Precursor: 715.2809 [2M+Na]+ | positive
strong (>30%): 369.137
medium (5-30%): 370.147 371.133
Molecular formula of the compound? C17H22N4O2S. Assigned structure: Cc1nn(C)c(=O)c(C(=O)Nc2nc3c(s2)CCCCCC3)c1C. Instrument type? Bruker timsTOF Pro 2. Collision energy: 20 eV. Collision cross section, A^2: 266.1.
